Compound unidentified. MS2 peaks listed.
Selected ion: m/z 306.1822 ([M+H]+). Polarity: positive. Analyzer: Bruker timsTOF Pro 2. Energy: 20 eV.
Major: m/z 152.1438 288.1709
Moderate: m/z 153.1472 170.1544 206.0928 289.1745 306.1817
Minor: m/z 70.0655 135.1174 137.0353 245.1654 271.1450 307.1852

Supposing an [M+H]+ ion, M works out to 306.1822 - 1.0073 = 305.1749 Da.
Formula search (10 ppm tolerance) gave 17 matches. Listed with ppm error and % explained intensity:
C16H23N3O3 +3.2 ppm, 87%
C11H24ClN7O +6.0 ppm, 86%
C10H24N7O2P +6.6 ppm, 82%
C11H21F2N7O -8.7 ppm, 45%
C21H23NO -10.0 ppm, 44%
Result: C16H23N3O3 (+3.2 ppm, RDBE 7). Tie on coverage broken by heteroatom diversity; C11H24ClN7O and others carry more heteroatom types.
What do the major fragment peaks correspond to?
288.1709 C16H22N3O2+, loss of water (H2O)
271.1450 C16H19N2O2+, loss of H5NO
206.0928 C10H12N3O2+, loss of C6H12O
170.1544 C10H20NO+, loss of C6H4N2O2
152.1438 C10H18N+, loss of C6H6N2O3
Rough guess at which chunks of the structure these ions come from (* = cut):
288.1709 *C1CCCCC1C1CCCN1C(=O)c1cc(C(N)=O)c[nH]1
271.1450 *C(=O)c1c[nH]c(C(=O)N2CCCC2C2CCCCC2*)c1
206.0928 *C1CCCN1C(=O)c1cc(C(N)=O)c[nH]1
170.1544 *N1CCCC1C1CCCCC1O
We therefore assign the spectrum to NC(=O)c1c[nH]c(C(=O)N2CCCC2C2CCCCC2O)c1, a compound of formula C16H23N3O3.
